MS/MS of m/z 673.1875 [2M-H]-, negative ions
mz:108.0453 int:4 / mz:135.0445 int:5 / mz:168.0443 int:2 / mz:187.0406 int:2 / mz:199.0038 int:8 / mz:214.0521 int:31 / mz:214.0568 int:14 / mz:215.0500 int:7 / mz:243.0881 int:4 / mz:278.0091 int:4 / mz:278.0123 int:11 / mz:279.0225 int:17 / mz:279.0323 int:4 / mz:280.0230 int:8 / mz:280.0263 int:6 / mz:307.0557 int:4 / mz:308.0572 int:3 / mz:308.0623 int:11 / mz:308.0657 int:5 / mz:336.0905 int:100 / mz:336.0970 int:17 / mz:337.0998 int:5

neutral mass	337.0984
formula	C16H19NO5S
fragments	336.0905 C16H18NO5S-, 278.0123 C12H8NO5S-, 135.0445 C8H7O2-, 108.0453 C6H6NO-
groups	phenol; aniline nitrogen; sulfonamide; benzene ring
smiles	CCOc1ccc(OCC)c(S(=O)(=O)Nc2cccc(O)c2)c1
name	2,5-diethoxy-N-(3-hydroxyphenyl)benzene-1-sulfonamide
instrument	Bruker timsTOF Pro 2
collision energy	60 eV
ccs	239.0
